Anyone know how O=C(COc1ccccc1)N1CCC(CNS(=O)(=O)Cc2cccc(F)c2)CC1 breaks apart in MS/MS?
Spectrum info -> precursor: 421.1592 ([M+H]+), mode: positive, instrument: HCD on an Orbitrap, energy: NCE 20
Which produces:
+++ 30-100%: 421.159 [C21H26FN2O4S+] | ++ 5-30%: 98.096 [C6H12N+] / 109.044 [C7H6F+] / 312.176 / 340.170 / 357.197 | + 0-5%: 232.133 [C14H18NO2+] / 287.123 [C13H20FN2O2S+] / 299.122 [C14H20FN2O2S+]
